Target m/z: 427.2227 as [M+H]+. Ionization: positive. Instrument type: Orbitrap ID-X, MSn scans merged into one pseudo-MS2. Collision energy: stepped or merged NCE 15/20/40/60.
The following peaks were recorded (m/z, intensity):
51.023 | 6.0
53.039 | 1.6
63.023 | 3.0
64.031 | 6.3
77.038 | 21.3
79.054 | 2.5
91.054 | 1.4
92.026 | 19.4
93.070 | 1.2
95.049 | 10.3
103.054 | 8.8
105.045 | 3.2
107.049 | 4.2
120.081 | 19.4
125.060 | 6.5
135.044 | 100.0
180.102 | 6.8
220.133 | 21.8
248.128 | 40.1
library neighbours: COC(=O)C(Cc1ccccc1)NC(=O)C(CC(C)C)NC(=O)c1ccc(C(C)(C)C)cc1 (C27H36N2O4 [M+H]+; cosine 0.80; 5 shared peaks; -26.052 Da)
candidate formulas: C24H30N2O5 (-0.1 ppm), C20H34F3O4P (+1.7 ppm), C11H29F3N8O6 (-1.9 ppm), C19H31ClN6O3 (+1.9 ppm), C22H35FN2OS2 (-4.8 ppm); 50 CHNOPSFCl formulas within 5 ppm
formula: C24H30N2O5
fragments: 248.128 C14H18NO3+, 220.133 C13H18NO2+, 135.044 C8H7O2+, 120.081 C8H10N+, 103.054 C8H7+, 95.049 C6H7O+, 92.026 C6H4O+, 77.038 C6H5+
groups: ester, amide, methoxy, benzene ring
smiles: COC(=O)C(Cc1ccccc1)NC(=O)C(CC(C)C)NC(=O)c1ccc(OC)cc1
